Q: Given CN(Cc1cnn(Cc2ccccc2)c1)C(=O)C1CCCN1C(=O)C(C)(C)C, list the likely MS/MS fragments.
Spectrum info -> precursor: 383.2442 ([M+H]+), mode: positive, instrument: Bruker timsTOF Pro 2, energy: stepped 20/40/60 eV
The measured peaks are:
91.0547, 100 = C7H7+; 154.1231, 20 = C9H16NO+; 171.0922, 98 = C11H11N2+; 182.1182, 28 = C10H16NO2+
Collision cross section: 195.6
